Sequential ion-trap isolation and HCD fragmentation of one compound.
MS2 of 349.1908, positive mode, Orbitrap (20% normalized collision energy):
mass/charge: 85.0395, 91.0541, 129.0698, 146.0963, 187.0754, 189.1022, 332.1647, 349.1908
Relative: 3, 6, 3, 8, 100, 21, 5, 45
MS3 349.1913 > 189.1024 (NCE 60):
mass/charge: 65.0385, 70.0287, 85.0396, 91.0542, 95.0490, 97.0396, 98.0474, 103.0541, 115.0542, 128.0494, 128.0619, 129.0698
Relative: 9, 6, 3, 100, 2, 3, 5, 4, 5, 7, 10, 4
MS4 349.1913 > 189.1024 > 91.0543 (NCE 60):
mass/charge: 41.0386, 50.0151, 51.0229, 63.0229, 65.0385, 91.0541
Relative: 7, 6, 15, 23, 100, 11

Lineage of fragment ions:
C22H25N2O2+ -(C11H12O)-> C11H13N2O+ -(C4H6N2O)-> C7H7+
{"adduct": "[M+H]+", "formula": "C22H24N2O2", "smiles": "Cc1ccc(C)c2c(C)c(C(=O)N3CC(N)C(c4ccccc4)C3)oc12"}
